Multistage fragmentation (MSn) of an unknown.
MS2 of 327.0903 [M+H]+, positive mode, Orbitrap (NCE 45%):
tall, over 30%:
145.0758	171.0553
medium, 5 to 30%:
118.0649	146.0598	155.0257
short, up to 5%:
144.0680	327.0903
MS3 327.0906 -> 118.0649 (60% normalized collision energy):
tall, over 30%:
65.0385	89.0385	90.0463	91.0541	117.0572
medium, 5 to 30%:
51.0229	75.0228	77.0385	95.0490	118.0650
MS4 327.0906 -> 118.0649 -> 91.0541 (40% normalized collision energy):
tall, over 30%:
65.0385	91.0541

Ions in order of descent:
C18H16ClN2O2+ -(C10H8ClNO2)-> C8H8N+ -(CHN)-> C7H7+
Formula	C18H15ClN2O2
Smiles	COc1ccc(Cl)cc1CC(=O)Nc1cncc2ccccc12
Name	2-(5-chloro-2-methoxyphenyl)-N-(isoquinolin-4-yl)acetamide
